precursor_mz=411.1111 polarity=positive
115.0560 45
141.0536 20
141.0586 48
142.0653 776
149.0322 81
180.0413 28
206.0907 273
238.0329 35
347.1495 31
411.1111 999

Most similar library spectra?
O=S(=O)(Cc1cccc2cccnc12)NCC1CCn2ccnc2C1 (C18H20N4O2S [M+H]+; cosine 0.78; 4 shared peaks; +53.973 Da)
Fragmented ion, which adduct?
[M+Na]+
Neutral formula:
C18H20N4O4S
Which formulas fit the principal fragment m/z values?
206.0907 C8H13N3NaO2+; 149.0322 C5H6N2NaO2+; 142.0653 C10H8N+
Deduced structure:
CCc1nnc(C2CN(S(=O)(=O)Cc3cccc4cccnc34)CCO2)o1
Instrument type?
Bruker timsTOF Pro 2
Collision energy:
stepped 20/40/60 eV
Collision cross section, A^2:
191.6
